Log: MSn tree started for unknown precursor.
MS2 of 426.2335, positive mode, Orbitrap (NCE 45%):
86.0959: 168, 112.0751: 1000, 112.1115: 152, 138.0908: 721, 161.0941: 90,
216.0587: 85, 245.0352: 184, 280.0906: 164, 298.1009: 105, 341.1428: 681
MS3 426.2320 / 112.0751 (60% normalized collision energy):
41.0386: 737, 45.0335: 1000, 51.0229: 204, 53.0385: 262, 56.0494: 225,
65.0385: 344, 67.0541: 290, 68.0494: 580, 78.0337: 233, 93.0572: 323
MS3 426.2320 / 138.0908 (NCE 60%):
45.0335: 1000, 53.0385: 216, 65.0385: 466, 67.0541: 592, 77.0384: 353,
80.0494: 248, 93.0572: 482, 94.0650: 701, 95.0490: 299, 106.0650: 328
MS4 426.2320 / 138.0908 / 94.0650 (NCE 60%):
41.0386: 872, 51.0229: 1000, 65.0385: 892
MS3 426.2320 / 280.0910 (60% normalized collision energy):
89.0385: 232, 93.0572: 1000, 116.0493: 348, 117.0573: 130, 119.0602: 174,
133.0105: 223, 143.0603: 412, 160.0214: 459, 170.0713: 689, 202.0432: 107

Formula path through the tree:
C23H32N5OS+, minus C17H22N4S gives C6H10NO+
C23H32N5OS+, minus C15H20N4S gives C8H12NO+, minus C2H4O gives C6H8N+
C23H32N5OS+, minus C7H18N2O gives C16H14N3S+
ADDUCT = [M+H]+
FORMULA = C23H31N5OS
SMILES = O=C(NCCN1CCCCC1)C1CCN(c2nccnc2Sc2ccccc2)CC1
NAME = 1-[3-(PHENYLSULFANYL)PYRAZIN-2-YL]-N-[2-(PIPERIDIN-1-YL)ETHYL]PIPERIDINE-4-CARBOXAMIDE
